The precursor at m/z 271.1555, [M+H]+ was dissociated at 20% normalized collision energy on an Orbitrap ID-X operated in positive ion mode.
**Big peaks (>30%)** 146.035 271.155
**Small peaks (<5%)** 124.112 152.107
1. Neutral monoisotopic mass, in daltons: 270.1481
2. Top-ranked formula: C15H18N4O
3. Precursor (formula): C15H19N4O+
4. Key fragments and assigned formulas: 152.107 C9H14NO+, 146.035 C7H4N3O+
5. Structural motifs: amide; piperidine; pyrazole
6. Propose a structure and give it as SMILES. O=C(c1cnn2ncccc12)N1CCC2(CCC2)CC1
